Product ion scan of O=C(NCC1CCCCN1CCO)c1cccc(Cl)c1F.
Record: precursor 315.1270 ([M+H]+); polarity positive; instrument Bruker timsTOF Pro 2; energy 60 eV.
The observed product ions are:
intense (>30%): [156.986 [C7H3ClFO+], 128.991 [C6H3ClF+], 79.054 [C6H7+]]
moderate (5-30%): [81.070 [C6H9+], 128.108 [C7H14NO+], 108.984 [C6H2Cl+], 88.076 [C4H10NO+], 77.039 [C6H5+], 100.076 [C5H10NO+], 74.060 [C3H8NO+]]
Collision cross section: 171.4
